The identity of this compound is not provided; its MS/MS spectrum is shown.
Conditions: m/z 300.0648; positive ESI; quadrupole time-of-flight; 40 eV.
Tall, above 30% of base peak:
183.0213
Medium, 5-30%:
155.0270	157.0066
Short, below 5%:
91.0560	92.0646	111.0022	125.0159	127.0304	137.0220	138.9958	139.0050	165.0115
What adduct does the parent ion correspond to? [M+H]+
Determine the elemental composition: C13H14ClNO5
Compound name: 2-[2-(8-chloro-2,3-dihydro-1,4-benzodioxin-6-yl)-N-methylacetamido]acetic acid
Putative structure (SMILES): O1CCOc2cc(CC(=O)N(C)CC(=O)O)cc(Cl)c21
